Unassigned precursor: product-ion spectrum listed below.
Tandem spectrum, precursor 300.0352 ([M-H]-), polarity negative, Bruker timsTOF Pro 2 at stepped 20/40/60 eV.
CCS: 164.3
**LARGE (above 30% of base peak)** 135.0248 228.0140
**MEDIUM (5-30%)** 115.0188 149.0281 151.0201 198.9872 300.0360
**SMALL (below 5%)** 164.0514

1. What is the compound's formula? C12H12FNO5S
2. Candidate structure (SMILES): CC(C(=O)O)N(C)S(=O)(=O)c1cc2cc(F)ccc2o1
